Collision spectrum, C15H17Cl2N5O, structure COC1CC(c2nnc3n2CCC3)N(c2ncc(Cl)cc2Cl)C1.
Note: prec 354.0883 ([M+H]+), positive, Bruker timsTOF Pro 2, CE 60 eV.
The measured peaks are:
HIGH (above 30% of base peak) | 142.0531 [C9H6N2+],178.0297,212.9985 [C9H7Cl2N2+]
MID (5-30%) | 151.0188,177.0219 [C9H6ClN2+],185.9878 [C8H6Cl2N+]
